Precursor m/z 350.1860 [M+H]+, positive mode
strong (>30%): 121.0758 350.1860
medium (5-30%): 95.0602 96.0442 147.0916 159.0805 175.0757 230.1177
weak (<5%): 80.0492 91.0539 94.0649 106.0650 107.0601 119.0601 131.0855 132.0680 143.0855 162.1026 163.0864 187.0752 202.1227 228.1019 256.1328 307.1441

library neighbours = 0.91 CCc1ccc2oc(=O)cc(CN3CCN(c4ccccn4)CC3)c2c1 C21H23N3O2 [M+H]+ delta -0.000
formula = C21H23N3O2
fragments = 147.0916 C9H11N2+, 121.0758 C7H9N2+, 95.0602 C5H7N2+
groups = tertiary amine, benzene ring, pyridine, piperazine
smiles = Cc1cc(C)c2c(CN3CCN(c4ccccn4)CC3)cc(=O)oc2c1
instrument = Orbitrap ID-X
collision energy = merged NCE 20/30/60
